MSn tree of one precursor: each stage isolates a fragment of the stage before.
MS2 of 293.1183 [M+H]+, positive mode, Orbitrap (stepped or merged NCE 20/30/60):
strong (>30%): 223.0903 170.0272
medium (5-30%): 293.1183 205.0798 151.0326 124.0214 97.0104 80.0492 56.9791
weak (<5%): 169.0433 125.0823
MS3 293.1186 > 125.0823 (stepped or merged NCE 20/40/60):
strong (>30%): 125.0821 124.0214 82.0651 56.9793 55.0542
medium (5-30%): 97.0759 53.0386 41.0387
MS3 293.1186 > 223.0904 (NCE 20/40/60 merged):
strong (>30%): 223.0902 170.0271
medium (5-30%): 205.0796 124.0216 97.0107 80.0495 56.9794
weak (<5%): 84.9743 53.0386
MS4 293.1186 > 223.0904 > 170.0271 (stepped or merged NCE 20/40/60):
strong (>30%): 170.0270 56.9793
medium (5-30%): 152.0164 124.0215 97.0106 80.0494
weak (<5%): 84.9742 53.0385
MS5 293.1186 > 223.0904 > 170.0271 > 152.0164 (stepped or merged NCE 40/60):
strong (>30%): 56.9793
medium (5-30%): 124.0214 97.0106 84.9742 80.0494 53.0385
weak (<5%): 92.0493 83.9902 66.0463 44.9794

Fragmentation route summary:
C12H17N6OS+ -(C7H8N2OS)-> C5H9N4+
C12H17N6OS+ -(CH2N4)-> C11H15N2OS+
Elemental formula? C12H16N6OS. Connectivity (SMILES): CC(C)C(NC(=O)c1csc(C2CC2)n1)c1nn[nH]n1.
